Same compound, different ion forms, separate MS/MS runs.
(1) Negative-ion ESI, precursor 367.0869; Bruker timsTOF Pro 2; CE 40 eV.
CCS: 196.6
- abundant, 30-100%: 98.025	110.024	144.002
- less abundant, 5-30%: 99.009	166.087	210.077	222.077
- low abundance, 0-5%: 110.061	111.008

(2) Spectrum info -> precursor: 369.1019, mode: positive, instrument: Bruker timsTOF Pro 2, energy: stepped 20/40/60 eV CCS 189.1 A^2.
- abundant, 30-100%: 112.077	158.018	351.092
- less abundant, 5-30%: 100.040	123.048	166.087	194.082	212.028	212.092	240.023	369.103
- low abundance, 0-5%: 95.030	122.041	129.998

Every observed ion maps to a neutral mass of 368.0942 from 367.0869 as [M-H]-, 368.0946 from 369.1019 as [M+H]+.
{"formula": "C17H18ClFN2O4", "fragments": "from the [M+H]+ precursor, 351.092 C17H17ClFN2O3+; 212.028 C10H8ClFNO+; 158.018 C7H6ClFN+; 123.048 C7H6FN+; 112.077 C6H10NO+", "smiles": "O=C(O)CC1CC(NC(=O)C2CC(=O)N(c3ccc(Cl)c(F)c3)C2)C1"}
